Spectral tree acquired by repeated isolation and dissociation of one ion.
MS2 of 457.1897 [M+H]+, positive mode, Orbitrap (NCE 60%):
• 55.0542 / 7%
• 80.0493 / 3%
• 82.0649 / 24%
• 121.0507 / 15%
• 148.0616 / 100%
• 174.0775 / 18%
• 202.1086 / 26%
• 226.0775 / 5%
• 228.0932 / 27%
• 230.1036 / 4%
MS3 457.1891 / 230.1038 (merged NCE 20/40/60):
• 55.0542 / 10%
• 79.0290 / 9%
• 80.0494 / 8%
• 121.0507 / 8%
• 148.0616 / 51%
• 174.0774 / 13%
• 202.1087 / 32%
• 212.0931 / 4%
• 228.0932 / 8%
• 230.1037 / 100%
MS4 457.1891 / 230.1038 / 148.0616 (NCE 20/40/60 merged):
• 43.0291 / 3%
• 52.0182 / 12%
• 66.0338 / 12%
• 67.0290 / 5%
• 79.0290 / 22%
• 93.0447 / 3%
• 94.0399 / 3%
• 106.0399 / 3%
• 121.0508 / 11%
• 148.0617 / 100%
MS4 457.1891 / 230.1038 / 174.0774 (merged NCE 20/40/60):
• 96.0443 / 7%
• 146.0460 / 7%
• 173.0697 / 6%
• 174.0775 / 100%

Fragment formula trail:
C24H22FN8O+, minus C13H10FN3 gives C11H12N5O+, minus C5H6O gives C6H6N5+
C24H22FN8O+, minus C13H10FN3 gives C11H12N5O+, minus C3H4O gives C8H8N5+
Formula	C24H21FN8O
Smiles	O=C(Nc1ccc2nc(-c3cccc(F)c3)[nH]c2c1)C1CCN(c2ccc3nncn3n2)CC1
